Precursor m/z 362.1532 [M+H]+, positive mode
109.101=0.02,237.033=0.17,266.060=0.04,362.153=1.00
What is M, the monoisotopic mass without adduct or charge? 361.1460. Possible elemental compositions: C18H23N3O3S (-0.2 ppm), C11H23N9OS2 (-2.1 ppm), C12H26Cl2FN5O2 (+3.2 ppm), C20H24ClNO3 (+4.0 ppm), C16H28NO4PS (-4.8 ppm); 39 CHNOPSFCl formulas within 5 ppm. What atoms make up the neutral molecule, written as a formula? C18H23N3O3S. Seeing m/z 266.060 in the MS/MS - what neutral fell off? C7H12. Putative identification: 2-{[1-(2-methoxyphenyl)-1H-pyrazol-4-yl]sulfonyl}-2-azaspiro[3.5]nonane. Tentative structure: COc1ccccc1-n1cc(S(=O)(=O)N2CC3(CCCCC3)C2)cn1. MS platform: Orbitrap ID-X. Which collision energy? NCE 15.
